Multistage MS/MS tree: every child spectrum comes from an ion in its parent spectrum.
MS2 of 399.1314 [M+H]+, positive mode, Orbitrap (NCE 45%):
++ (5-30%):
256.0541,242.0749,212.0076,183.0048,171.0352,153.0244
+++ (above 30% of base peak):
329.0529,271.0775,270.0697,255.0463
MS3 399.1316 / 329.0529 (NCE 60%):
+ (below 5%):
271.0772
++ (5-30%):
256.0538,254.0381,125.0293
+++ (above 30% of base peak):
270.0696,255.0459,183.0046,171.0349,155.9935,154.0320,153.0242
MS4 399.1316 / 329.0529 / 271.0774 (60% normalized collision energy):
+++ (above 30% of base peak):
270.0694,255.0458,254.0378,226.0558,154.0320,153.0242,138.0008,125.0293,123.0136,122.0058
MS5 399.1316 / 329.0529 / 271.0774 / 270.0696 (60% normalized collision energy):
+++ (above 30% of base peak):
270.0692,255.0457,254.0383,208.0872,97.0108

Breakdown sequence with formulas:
C20H23N4OS2+, minus C5H10 gives C15H13N4OS2+
Chemical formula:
C20H22N4OS2
2D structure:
CCCCCSc1nnc2n(-c3ccccc3)c(=O)c3c(C)c(C)sc3n12
